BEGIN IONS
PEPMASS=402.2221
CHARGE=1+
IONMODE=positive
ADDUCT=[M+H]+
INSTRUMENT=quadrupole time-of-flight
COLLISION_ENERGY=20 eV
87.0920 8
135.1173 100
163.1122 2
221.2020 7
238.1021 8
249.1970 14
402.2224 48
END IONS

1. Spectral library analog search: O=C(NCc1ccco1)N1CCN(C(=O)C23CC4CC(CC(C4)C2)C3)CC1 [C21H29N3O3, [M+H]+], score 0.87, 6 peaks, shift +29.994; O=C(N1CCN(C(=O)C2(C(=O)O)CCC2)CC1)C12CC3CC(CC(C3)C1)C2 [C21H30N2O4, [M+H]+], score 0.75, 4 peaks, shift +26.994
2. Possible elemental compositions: C16H37Cl2N5S (+0.4 ppm), C22H31N3O2S (+2.8 ppm), C15H36N3O5PS (+8.7 ppm); 74 CHNOPSFCl formulas within 10 ppm
3. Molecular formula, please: C22H31N3O2S
4. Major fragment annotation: 249.1970 C15H25N2O+; 238.1021 C11H16N3OS+; 221.2020 C14H25N2+; 135.1173 C10H15+; 87.0920 C4H11N2+
5. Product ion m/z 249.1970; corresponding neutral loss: C7H7NOS
6. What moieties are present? amide, urea, piperazine, thiophene
7. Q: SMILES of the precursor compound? O=C(NCCc1cccs1)N1CCN(C(=O)C23CC4CC(CC(C4)C2)C3)CC1
8. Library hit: 4-(adamantane-1-carbonyl)-N-[2-(thiophen-2-yl)ethyl]piperazine-1-carboxamide
